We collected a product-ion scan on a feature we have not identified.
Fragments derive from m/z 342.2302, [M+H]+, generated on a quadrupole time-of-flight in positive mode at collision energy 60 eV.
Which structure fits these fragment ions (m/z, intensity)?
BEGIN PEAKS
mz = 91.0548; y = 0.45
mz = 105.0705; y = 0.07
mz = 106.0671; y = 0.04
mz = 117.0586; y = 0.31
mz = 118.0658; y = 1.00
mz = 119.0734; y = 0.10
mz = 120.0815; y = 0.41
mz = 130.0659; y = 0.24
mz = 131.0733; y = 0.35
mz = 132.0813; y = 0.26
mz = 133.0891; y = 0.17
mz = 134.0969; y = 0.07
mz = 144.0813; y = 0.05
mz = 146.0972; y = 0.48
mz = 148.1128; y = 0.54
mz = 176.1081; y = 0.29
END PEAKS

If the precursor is [M+H]+, then M = 342.2302 - 1.0073 = 341.2229 Da.
We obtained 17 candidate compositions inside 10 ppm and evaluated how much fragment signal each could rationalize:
C16H28FN5O2 +0.6 ppm, 94%
C17H32N3O2P -0.9 ppm, 93%
C19H27N5O +4.0 ppm, 99%
C16H31N5OS -5.9 ppm, 93%
Fragment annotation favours C19H27N5O, with a +4.0 ppm error and RDBE of 9.
Main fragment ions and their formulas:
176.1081 C11H14NO+, loss of C8H14N4
148.1128 C10H14N+, loss of C9H14N4O
146.0972 C10H12N+, loss of C9H16N4O
132.0813 C9H10N+, loss of C10H18N4O
131.0733 C9H9N+, loss of C10H19N4O
120.0815 C8H10N+, loss of C11H18N4O
118.0658 C8H8N+, loss of C11H20N4O
117.0586 C8H7N+, loss of C11H21N4O
91.0548 C7H7+, loss of C12H21N5O; benzyl/tropylium
Interpreted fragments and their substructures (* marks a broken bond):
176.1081 *Cc1ccccc1N1CCOCC1
91.0548 *Cc1ccccc1*
The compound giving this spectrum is 2-ethyl-N-{[2-(morpholin-4-yl)phenyl]methyl}-5H,6H,7H,8H-[1,2,4]triazolo[1,5-a]pyridin-6-amine, C19H27N5O, SMILES CCc1nc2n(n1)CC(NCc1ccccc1N1CCOCC1)CC2.
